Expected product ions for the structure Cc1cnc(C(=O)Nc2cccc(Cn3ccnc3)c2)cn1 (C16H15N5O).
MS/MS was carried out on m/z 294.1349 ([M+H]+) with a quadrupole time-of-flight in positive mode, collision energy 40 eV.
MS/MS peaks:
tall (>30%) at m/z 93.0452; 226.0979.
medium (5-30%) at m/z 121.0399; 130.0656; 132.0447; 158.0601; 171.0924; 183.0884; 184.0972; 185.0712; 198.1029; 199.0870; 208.0876; 211.0743; 224.0829; 225.0893.
Ion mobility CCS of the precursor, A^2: 175.7
